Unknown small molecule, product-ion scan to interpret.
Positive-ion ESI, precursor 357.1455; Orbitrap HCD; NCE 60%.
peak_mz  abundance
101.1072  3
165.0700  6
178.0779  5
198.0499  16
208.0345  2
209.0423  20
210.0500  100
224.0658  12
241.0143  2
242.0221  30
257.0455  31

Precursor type [M+H]+; M(neutral) = 357.1455 - 1.0073 = 356.1382 Da.
A 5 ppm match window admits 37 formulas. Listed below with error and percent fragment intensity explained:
C14H23F3N2O3S +0.2 ppm, 44%
C20H24N2S2 +0.4 ppm, 100%
C12H20N8O3S +0.9 ppm, 95%
C16H24ClF3O3 +4.5 ppm, 66%
C22H25ClS +4.7 ppm, 71%
Given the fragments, C20H24N2S2 is the most plausible formula (+0.4 ppm; RDBE 10).
Here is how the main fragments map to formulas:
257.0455 C15H13S2+, loss of C5H12N2
242.0221 C14H10S2+, loss of C6H15N2
224.0658 C15H12S+, loss of C5H13N2S
210.0500 C14H10S+, loss of C6H15N2S
209.0423 C14H9S+, loss of C6H16N2S
198.0499 C13H10S+, loss of C7H15N2S
101.1072 C5H13N2+, loss of C15H12S2
Name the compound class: Dibenzothiepins
Taken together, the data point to methiothepin (C20H24N2S2; C1CN(C2Cc3ccccc3Sc3ccc(SC)cc32)CCN1C).
